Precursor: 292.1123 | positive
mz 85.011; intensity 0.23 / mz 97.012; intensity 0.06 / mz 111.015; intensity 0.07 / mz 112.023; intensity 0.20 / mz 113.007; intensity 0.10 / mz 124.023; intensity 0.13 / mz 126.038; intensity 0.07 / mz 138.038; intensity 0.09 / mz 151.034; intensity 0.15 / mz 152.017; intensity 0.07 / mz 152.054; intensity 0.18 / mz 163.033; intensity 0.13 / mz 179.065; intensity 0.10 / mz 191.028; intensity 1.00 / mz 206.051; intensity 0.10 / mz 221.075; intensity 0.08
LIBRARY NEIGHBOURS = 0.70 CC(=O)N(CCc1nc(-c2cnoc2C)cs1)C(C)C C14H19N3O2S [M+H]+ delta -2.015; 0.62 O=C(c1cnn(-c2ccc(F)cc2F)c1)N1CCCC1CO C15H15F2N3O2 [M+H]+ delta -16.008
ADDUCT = [M+H]+
FORMULA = C14H17N3O2S
FRAGMENTS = 206.051 C10H10N2OS+; 191.028 C9H7N2OS+; 179.065 C9H11N2S+; 163.033 C8H7N2S+; 151.034 C7H7N2S+; 138.038 C7H8NS+; 124.023 C6H6NS+; 112.023 C5H6NS+
SMILES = CC(=O)N1CCC(c2nc(-c3c(C)noc3C)cs2)C1
INSTRUMENT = Bruker timsTOF Pro 2
COLLISION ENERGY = 60 eV
CCS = 163.4
